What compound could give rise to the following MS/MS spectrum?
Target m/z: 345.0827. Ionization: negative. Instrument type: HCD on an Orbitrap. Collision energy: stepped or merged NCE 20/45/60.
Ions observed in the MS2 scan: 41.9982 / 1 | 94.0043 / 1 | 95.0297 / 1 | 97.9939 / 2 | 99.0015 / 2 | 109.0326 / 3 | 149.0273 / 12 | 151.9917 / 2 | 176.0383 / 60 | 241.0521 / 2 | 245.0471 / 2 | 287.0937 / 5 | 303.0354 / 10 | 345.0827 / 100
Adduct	[M-H]-
Neutral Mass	346.0900
Precursor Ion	C16H14FN4O2S-
Fragments	303.0354 C13H8FN4O2S-
Neutral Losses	C3H6 (propene) to 303.0354
Formula	C16H15FN4O2S
Rdbe	11
Groups	amide; benzene ring; pyrazole; thiazole; aryl fluoride
Smiles	c1csc(NC(=O)c2nn(-c3ccc(F)cc3)cc2OCCC)n1
